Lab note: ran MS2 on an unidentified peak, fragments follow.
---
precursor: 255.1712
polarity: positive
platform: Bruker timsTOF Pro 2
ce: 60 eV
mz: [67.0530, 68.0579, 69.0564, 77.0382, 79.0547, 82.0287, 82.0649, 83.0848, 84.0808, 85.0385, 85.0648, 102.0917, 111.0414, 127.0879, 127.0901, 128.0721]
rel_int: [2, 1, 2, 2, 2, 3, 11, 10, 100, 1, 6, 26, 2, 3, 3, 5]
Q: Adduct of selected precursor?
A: [M+H]+
Q: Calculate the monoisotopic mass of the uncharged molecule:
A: 254.1630
Q: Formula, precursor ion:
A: C13H23N2O3+
Q: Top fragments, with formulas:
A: 128.0721 C6H10NO2+, 102.0917 C5H12NO+, 85.0648 C5H9O+, 84.0808 C5H10N+, 83.0848 C6H11+, 82.0649 C5H8N+
Q: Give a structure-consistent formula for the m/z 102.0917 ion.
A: C5H12NO+
Q: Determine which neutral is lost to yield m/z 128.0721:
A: C7H13NO
Q: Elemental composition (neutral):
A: C13H22N2O3
Q: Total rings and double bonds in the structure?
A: 4
Q: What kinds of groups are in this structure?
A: ester; urea; pyrrolidine
Q: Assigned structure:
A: NC(=O)N1CCCC1COC(=O)CC1CCCC1
